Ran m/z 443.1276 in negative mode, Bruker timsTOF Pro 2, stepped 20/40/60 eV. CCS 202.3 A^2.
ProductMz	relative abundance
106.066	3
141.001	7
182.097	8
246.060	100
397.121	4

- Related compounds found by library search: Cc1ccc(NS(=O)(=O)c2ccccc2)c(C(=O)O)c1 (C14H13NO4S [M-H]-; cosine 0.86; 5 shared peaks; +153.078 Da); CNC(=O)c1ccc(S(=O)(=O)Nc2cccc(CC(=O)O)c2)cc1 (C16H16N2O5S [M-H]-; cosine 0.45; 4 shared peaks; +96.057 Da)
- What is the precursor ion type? [M+HCOO]-
- Possible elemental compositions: C21H22N2O4S (-1.6 ppm), C18H21ClF2N4O2 (-6.8 ppm), C19H19ClN6O2 (+9.0 ppm), C15H22ClF3N4O3 (-9.7 ppm); 164 CHNOPSFCl formulas within 10 ppm
- Chemical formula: C21H22N2O4S
- Assign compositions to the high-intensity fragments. 397.121 C21H21N2O4S-, 246.060 C13H12NO2S-, 141.001 C6H5O2S-
- What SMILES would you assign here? Cc1ccc(N(CCC(=O)NCc2ccco2)S(=O)(=O)c2ccccc2)cc1
- Compound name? N-[(furan-2-yl)methyl]-3-[N-(4-methylphenyl)benzenesulfonamido]propanamide
